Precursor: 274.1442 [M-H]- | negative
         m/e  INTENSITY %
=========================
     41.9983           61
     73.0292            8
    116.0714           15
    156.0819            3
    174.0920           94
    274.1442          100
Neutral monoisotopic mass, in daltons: 275.1521
Deduce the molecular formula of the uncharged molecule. C16H21NO3
Annotated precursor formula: C16H20NO3-
Are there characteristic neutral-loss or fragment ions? 41.9983 = cyanate
What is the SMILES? CC(NC(=O)C1CCc2ccccc2C1)C(C)C(=O)O
Instrument: Orbitrap ID-X, MSn scans merged into one pseudo-MS2
Energy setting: merged NCE 20/30/40/60
